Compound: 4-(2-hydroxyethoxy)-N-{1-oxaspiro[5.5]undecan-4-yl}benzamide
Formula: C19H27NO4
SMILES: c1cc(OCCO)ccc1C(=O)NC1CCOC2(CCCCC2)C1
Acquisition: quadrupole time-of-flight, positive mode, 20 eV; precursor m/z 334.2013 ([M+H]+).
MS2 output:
INTENSE [>30%]: m/z 165.0551 [C9H9O3+] 182.0816 [C9H12NO3+] 334.2021 [C19H28NO4+]
MODERATE [5-30%]: m/z 135.1172 [C10H15+] 153.1279 [C10H17O+] 238.1081 [C12H16NO4+]
